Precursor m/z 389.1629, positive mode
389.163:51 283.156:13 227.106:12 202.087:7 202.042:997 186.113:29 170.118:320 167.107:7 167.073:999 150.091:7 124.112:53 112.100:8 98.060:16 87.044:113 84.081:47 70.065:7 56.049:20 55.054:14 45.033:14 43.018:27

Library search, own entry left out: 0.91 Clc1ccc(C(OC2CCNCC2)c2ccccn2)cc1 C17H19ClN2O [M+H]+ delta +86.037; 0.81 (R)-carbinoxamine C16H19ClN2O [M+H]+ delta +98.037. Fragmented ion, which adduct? [M+H]+. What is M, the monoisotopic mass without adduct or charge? 388.1554. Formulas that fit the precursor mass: C21H25ClN2O3 (+0.7 ppm), C16H28ClF3N2OS (-1.7 ppm), C10H23F2N8O4P (+2.1 ppm), C18H29Cl2F3O (+2.2 ppm), C10H26FN8O3PS (-3.6 ppm); 53 CHNOPSFCl formulas within 5 ppm. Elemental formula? C21H25ClN2O3. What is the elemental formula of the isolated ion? C21H26ClN2O3+. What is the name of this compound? Bepotastine. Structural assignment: O=C(O)CCCN1CCC(OC(c2ccc(Cl)cc2)c2ccccn2)CC1. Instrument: Orbitrap ID-X. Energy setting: NCE 20/30/60 merged.
